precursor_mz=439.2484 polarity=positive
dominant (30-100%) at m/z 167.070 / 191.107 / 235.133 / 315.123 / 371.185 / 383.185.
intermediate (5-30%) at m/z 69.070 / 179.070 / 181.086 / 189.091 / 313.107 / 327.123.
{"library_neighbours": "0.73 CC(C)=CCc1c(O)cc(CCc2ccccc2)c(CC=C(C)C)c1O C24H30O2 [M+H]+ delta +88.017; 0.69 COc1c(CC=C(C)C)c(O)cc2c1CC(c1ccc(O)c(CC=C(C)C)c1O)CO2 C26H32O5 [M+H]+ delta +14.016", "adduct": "[M+H]+", "candidate_formulas": "C20H40ClN2O4P (-0.7 ppm), C22H37F3O3S (-1.0 ppm), C27H34O5 (+1.1 ppm), C21H36F2O7 (-4.1 ppm), C19H39ClN4O3S (-4.6 ppm); 46 CHNOPSFCl formulas within 5 ppm", "formula": "C27H34O5", "fragments": "383.185 C23H27O5+, 371.185 C22H27O5+, 315.123 C18H19O5+, 191.107 C12H15O2+, 167.070 C9H11O3+", "class": "O-methylated isoflavonoids", "np_class": "Shikimates and Phenylpropanoids / Isoflavonoids", "smiles": "COc1cc2c(c(OC)c1CC=C(C)C)CC(c1ccc(O)c(CC=C(C)C)c1O)CO2", "name": "Licorisoflavan A", "reported_from": "Glycyrrhiza uralensis, Glycyrrhiza glabra, Glycyrrhiza aspera", "instrument": "Orbitrap ID-X", "collision_energy": "NCE 20"}
